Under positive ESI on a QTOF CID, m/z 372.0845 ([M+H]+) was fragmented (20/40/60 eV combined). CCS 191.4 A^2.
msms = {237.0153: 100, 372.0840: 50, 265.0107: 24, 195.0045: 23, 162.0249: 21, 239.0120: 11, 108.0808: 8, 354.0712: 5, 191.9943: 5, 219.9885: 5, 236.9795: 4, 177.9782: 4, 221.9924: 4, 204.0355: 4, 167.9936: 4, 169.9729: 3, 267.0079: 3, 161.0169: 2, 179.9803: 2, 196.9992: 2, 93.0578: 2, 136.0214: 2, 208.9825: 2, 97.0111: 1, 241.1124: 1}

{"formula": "C18H17N3O2S2", "smiles": "Cc1ccc(NC(=O)Cc2nc3sc4c(c3c(=O)[nH]2)CCCS4)cc1"}
